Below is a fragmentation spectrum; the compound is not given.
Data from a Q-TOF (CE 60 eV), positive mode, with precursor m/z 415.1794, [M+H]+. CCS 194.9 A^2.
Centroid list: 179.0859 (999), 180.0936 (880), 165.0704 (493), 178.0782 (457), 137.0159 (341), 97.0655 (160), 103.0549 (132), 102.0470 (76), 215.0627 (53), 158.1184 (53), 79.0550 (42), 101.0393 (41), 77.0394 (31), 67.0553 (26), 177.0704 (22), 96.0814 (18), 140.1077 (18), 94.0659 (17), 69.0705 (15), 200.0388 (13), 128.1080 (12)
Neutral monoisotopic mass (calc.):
414.1710
Looking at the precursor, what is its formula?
C23H28ClN2O3+
Main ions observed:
180.0936 C14H12+, 179.0859 C14H11+, 178.0782 C14H10+
Note: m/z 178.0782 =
C14H10+
Single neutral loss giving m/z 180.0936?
C9H16ClN2O3
Diagnostic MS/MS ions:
77.0394 = phenyl
Elemental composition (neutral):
C23H27ClN2O3
Sum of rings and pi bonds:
11
Can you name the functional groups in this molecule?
urea; benzene ring; morpholine; aryl chloride
Enter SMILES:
O=C(NC(Cc1ccccc1Cl)c1ccccc1)N1CCOC2(CCOCC2)C1
